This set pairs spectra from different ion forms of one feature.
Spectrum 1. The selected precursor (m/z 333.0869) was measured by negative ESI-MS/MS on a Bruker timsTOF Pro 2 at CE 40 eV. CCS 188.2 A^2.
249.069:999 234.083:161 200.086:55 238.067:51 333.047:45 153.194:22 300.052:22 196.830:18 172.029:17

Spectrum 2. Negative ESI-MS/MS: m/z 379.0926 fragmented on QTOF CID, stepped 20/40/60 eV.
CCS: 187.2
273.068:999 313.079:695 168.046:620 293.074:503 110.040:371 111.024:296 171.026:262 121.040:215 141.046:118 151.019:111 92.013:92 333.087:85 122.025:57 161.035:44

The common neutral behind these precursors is 334.0942 from 333.0869 as [M-H]-, 334.0944 from 379.0926 as [M+HCOO]-.
Formula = C14H14F4N2O3
Fragments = from the [M+HCOO]- precursor, 313.079 C14H12F3N2O3-; 293.074 C14H11F2N2O3-; 273.068 C14H10FN2O3-; 168.046 C8H7FNO2-; 121.040 C6H5N2O-
Smiles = NC(=O)C1CN(C(=O)COc2ccc(F)cc2)CC1C(F)(F)F
Name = (3S,4S)-1-[2-(4-fluorophenoxy)acetyl]-4-(trifluoromethyl)pyrrolidine-3-carboxamide
